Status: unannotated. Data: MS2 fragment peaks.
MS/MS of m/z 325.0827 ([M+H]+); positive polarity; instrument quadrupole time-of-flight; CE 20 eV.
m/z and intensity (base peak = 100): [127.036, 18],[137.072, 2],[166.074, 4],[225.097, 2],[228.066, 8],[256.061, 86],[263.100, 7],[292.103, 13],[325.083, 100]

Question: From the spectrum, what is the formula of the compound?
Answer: C15H14F2N2O2S
Question: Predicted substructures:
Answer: lactam, thioether, benzene ring, aryl fluoride
Question: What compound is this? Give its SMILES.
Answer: O=C1C(Sc2ncco2)CCCN1Cc1ccc(F)cc1F
Question: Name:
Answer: 1-[(2,4-difluorophenyl)methyl]-3-(1,3-oxazol-2-ylsulfanyl)piperidin-2-one
